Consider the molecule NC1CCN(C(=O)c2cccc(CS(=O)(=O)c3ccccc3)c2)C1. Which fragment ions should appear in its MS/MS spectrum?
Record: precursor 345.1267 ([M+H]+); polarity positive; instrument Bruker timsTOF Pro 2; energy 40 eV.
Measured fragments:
m/z=89.0397 ab=6 annotation=C7H5+; m/z=90.0473 ab=27 annotation=C7H6+; m/z=118.0419 ab=100 annotation=C8H6O+; m/z=125.0062 ab=2 annotation=C6H5OS+; m/z=133.0292 ab=13; m/z=204.1262 ab=4 annotation=C12H16N2O+; m/z=259.0433 ab=77 annotation=C14H11O3S+
Ion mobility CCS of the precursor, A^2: 181.5
